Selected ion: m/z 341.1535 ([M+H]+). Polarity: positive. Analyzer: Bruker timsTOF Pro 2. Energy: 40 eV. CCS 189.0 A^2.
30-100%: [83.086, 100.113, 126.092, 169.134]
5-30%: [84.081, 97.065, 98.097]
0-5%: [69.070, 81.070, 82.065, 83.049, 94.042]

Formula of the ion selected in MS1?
C16H25N2O4S+
Which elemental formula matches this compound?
C16H24N2O4S
Substructure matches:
urea, benzene ring, piperidine
Can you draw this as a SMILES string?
CC1CCN(C(=O)NCCOc2ccc(S(C)(=O)=O)cc2)CC1
